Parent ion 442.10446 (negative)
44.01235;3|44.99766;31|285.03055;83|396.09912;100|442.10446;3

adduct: [M+HCOO]-
formula: C18H18F3N3O2S
fragments: 396.09912 C18H17F3N3O2S-
groups: amide; benzene ring; thiazole; trifluoromethyl
name: N2-CYCLOPENTYL-N4-{[3-(TRIFLUOROMETHYL)PHENYL]METHYL}-1,3-THIAZOLE-2,4-DICARBOXAMIDE
smiles: O=C(NCc1cccc(C(F)(F)F)c1)c1csc(C(=O)NC2CCCC2)n1
instrument: Orbitrap ID-X
collision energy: NCE 15%
